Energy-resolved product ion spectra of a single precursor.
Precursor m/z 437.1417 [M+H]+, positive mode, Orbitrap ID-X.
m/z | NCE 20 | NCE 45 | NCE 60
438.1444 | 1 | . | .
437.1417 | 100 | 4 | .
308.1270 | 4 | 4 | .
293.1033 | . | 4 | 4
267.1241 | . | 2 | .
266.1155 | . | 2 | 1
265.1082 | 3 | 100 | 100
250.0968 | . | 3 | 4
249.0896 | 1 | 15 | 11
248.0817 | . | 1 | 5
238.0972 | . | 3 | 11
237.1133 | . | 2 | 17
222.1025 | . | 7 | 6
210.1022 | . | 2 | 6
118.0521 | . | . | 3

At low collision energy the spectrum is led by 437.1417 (C23H19F2N4O3+); at high energy, 265.1082 (C15H13N4O+) takes over.
1. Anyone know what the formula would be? C23H18F2N4O3
2. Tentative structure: Fc1cc(OCC(=O)N2CCc3c(nc4cc(-c5ccccc5)[nH]n4c3=O)C2)ccc1F
